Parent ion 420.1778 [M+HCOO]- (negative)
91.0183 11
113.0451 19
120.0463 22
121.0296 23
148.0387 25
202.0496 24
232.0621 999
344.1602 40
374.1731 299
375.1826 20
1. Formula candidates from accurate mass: C19H25N3O5 (+0.5 ppm), C20H26FN3OS (+4.1 ppm), C10H30N7O4PS (-5.8 ppm); 70 CHNOPSFCl formulas within 10 ppm
2. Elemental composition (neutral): C19H25N3O5
3. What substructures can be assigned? amide, lactam, tertiary amine, benzene ring, morpholine
4. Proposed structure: O=C(NCc1cccc2c1OCO2)C1CC(=O)N(CCN2CCOCC2)C1
5. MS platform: Bruker timsTOF Pro 2
6. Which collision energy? 40 eV
7. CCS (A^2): 199.8
